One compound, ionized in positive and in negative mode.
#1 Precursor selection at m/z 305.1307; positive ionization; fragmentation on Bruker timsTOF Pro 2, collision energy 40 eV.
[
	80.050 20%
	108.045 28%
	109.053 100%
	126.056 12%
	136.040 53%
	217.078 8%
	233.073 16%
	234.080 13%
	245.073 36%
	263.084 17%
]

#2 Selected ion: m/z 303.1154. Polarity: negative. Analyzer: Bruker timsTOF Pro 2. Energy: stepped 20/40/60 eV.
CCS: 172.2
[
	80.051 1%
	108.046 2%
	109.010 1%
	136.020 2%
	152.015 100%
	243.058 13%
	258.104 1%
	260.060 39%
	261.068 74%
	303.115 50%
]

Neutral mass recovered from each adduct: 304.1234 from 305.1307 as [M+H]+, 304.1227 from 303.1154 as [M-H]-.
FORMULA: C16H17FN2O3
FRAGMENTS: from the [M+H]+ precursor, 263.084 C13H12FN2O3+, 245.073 C13H10FN2O2+, 136.040 C7H6NO2+, 109.053 C6H7NO+, 108.045 C6H6NO+
SMILES: CC(C)Oc1cc(F)ccc1NC(=O)c1ccn(C)c(=O)c1
